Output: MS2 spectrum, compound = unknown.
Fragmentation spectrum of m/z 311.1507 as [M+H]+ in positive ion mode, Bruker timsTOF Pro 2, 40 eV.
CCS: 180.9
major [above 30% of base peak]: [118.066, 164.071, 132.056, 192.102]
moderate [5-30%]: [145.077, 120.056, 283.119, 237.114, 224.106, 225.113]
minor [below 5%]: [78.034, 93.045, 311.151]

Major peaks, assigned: 164.071 C9H10NO2+; 132.056 C7H6N3+; 118.066 C8H8N+
Which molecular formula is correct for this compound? C17H18N4O2
In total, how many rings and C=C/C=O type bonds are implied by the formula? 11
Inferred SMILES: CCOC(=O)CNc1ccc(Cc2nnc3ccccn23)cc1
Proper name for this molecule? ethyl 2-{[4-({[1,2,4]triazolo[4,3-a]pyridin-3-yl}methyl)phenyl]amino}acetate
